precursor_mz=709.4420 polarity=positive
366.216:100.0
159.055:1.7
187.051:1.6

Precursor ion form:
[2M+Na]+
Molecular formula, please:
C20H29N3O2
Which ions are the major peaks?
366.216 C20H29N3NaO2+
SMILES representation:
CC(C)CCC(NC(=O)Cn1ncc2ccccc2c1=O)C(C)(C)C
MS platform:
Bruker timsTOF Pro 2
Collision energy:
60 eV
Collision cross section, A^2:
272.4
